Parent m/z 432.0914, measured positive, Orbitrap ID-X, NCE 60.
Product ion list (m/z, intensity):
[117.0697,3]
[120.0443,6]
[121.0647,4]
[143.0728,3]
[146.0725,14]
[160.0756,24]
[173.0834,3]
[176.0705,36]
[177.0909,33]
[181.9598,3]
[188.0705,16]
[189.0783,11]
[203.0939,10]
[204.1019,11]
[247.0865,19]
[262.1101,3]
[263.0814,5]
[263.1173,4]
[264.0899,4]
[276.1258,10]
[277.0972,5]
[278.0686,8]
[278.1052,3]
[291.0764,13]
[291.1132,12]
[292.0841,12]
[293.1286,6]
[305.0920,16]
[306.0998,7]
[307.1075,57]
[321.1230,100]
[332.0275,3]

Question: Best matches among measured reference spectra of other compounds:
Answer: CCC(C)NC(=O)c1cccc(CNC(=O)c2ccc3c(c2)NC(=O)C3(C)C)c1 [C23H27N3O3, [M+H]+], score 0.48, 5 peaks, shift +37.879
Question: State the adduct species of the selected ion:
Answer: [M+H]+
Question: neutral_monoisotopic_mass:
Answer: 431.0845
Question: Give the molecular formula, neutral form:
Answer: C20H22BrN3O3
Question: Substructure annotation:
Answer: methoxy; urea; benzene ring; aryl bromide
Question: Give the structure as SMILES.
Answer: CNC(=O)N1N=C(c2ccc(Br)cc2)c2cc(OC)c(OC)cc2CC1C
